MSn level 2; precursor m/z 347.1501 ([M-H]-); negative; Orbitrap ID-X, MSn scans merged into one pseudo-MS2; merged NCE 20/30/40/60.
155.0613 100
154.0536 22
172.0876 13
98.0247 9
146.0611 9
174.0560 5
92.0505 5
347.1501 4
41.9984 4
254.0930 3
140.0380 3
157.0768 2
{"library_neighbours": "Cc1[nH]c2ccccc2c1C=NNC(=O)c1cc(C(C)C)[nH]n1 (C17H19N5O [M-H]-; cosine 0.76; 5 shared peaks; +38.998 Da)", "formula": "C20H20N4O2", "fragments": "172.0876 C10H10N3-, 155.0613 C10H7N2-, 154.0536 C10H6N2-", "diagnostic_ions": "41.9984 = cyanate", "groups": "amide; benzene ring; indole", "smiles": "Cc1[nH]c2ccccc2c1C=NNC(=O)CCC(=O)Nc1ccccc1"}
